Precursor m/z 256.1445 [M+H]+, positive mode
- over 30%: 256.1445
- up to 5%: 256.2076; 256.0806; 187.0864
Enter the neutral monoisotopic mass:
255.1372
Which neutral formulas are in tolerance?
C15H17N3O (+0.2 ppm), C7H19ClFN7 (-0.9 ppm), C7H21N5O3S (+2.8 ppm), C12H18FN3O2 (-4.2 ppm)
State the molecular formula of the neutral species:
C15H17N3O
Ion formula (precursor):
C15H18N3O+
MS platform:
Orbitrap ID-X
Collision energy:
NCE 20%
